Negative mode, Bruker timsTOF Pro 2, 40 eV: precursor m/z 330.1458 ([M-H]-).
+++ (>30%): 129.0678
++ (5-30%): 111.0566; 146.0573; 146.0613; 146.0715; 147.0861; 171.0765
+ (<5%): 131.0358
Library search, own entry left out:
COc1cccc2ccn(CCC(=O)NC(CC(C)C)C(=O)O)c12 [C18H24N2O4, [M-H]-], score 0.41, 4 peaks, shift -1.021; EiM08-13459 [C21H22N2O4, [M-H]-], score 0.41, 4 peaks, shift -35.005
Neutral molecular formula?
C17H21N3O4
Give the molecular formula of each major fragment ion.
171.0765 C7H11N2O3-; 146.0613 C9H8NO-; 129.0678 C5H9N2O2-
Molecular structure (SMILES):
c1cc(C)c2nc(CCNC(=O)C3CC(O)CN3C(C)=O)oc2c1
